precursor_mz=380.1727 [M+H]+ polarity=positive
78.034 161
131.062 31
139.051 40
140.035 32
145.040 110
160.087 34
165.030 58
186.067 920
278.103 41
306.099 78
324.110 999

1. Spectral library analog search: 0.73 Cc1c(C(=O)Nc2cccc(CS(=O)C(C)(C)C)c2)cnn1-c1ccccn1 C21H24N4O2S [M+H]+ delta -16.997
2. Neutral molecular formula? C20H21N5O3
3. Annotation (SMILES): Cc1c(C(=O)Nc2cncc(C(=O)OC(C)(C)C)c2)cnn1-c1ccccn1
4. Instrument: Bruker timsTOF Pro 2
5. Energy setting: stepped 20/40/60 eV
6. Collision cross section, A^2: 206.4
